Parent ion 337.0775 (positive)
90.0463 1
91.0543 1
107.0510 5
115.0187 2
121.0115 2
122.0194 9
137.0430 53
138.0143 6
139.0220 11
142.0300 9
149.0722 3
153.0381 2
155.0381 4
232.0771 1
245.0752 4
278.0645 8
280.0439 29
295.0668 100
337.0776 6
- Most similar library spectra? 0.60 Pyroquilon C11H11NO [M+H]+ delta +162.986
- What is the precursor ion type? [M+H]+
- Candidate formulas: C16H14ClF5 (-0.6 ppm), C16H17ClN2O2S (+0.9 ppm), C10H12F3N6O2P (-2.7 ppm), C12H15F3N4S2 (+3.6 ppm), C9H17ClF3N4O2P (-8.2 ppm); 108 CHNOPSFCl formulas within 10 ppm
- Which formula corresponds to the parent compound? C16H17ClN2O2S
- Identify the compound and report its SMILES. CC(=O)Nc1cc(NCc2ccc(S(C)=O)cc2)ccc1Cl
- Record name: N-(2-chloro-5-{[(4-methanesulfinylphenyl)methyl]amino}phenyl)acetamide
- Which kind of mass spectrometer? Bruker timsTOF Pro 2
- Energy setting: 20/40/60 eV combined
- CCS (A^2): 169.6
